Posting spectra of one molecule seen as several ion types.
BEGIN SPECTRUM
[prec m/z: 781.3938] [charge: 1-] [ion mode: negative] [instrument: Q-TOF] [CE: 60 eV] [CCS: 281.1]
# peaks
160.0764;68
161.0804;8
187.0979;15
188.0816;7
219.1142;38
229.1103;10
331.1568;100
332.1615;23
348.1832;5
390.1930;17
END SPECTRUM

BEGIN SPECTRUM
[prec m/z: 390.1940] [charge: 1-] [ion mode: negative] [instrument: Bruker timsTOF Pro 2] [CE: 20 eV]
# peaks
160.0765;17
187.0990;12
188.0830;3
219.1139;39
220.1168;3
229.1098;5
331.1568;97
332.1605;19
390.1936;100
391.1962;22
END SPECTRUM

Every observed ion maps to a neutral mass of 391.2005 from 781.3938 as [2M-H]-; 391.2013 from 390.1940 as [M-H]-.
What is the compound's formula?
C22H25N5O2
Main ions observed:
from the [2M-H]- precursor, 390.1930 C22H24N5O2-, 331.1568 C20H19N4O-, 229.1103 C12H13N4O-, 219.1142 C12H15N2O2-, 160.0764 C10H10NO-
Structure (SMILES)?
CC(=O)NC(CC(=O)NC(c1ccccc1)c1n[nH]c(C)n1)c1ccc(C)cc1
Compound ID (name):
3-acetamido-N-[(5-methyl-1H-1,2,4-triazol-3-yl)(phenyl)methyl]-3-(4-methylphenyl)propanamide
